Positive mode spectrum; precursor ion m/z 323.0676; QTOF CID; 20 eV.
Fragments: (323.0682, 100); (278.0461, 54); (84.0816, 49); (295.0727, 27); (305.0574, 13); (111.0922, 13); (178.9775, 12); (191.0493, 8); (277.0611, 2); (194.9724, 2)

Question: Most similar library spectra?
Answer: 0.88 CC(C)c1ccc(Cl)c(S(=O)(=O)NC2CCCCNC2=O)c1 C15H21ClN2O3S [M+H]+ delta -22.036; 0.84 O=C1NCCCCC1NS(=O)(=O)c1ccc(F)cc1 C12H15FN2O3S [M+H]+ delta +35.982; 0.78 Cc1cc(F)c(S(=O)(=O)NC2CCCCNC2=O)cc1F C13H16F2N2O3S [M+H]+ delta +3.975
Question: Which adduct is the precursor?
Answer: [M+H]+
Question: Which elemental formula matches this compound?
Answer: C12H13F3N2O3S
Question: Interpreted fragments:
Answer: 295.0727 C11H14F3N2O2S+, 278.0461 C11H11F3NO2S+, 84.0816 C5H10N+
Question: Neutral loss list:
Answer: CO (carbon monoxide) to 295.0727; CH3NO (formamide (or NH3 + CO)) to 278.0461
Question: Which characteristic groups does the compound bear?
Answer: lactam, sulfonamide, benzene ring, aryl fluoride
Question: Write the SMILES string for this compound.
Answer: c1(S(=O)(=O)NC2CCCCNC2=O)ccc(F)c(F)c1F
